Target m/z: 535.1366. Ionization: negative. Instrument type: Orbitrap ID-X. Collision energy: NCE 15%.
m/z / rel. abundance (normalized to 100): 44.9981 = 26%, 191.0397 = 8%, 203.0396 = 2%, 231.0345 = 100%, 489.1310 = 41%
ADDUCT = [M+HCOO]-
FORMULA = C25H20F2N6OS
GROUPS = amide; thioether; benzene ring; pyridine; aryl fluoride
SMILES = Cn1c(SCC(=O)N2N=C(c3ccc(F)cc3)CC2c2ccc(F)cc2)nnc1-c1ccncc1
